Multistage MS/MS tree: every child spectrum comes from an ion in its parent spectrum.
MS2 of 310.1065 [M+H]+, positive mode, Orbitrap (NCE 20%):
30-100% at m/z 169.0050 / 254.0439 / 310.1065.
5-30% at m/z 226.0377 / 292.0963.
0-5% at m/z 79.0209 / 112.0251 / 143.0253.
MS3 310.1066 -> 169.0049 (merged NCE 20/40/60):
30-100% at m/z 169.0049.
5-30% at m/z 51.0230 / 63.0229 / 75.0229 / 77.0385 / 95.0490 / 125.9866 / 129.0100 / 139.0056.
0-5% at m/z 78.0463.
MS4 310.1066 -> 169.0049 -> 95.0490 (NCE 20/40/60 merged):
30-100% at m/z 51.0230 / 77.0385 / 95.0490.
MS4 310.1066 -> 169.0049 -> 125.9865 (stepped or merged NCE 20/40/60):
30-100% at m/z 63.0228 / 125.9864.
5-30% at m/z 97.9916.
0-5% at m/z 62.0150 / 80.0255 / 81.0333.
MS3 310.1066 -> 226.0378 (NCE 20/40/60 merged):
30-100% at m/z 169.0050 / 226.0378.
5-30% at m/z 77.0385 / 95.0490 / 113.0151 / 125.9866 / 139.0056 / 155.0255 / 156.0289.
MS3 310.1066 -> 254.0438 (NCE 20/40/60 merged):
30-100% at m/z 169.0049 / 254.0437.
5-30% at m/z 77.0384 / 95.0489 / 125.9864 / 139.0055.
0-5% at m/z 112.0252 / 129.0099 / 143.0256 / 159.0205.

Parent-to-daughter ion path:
C13H17ClN5O2+ -(C5H11N5)-> C8H6ClO2+ -(C2H3O)-> C6H3ClO+
C13H17ClN5O2+ -(C4H8)-> C9H9ClN5O2+
FORMULA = C13H16ClN5O2
SMILES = CCCCn1nnc(NC(=O)c2ccc(OC)c(Cl)c2)n1
